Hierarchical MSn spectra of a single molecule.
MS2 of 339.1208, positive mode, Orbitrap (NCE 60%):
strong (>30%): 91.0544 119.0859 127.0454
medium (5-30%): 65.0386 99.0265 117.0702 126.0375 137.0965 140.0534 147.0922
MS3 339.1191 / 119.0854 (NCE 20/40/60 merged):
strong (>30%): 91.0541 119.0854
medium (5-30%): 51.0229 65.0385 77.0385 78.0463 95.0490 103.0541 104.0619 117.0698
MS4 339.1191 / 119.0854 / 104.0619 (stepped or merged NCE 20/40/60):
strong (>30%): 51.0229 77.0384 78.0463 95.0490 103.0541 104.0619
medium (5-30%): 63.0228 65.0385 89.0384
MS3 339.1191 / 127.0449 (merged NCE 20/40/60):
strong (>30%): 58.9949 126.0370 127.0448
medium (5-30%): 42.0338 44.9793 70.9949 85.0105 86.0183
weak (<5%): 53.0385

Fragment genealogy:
C16H23N2O2S2+, minus C7H12N2O2S2 gives C9H11+, minus CH3 gives C8H8+
C16H23N2O2S2+, minus C10H14NO2S gives C6H9NS+
1. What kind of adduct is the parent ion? [M+H]+
2. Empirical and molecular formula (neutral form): C16H22N2O2S2
3. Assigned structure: Cc1nc(C)c(CCNS(=O)(=O)c2cc(C)c(C)cc2C)s1
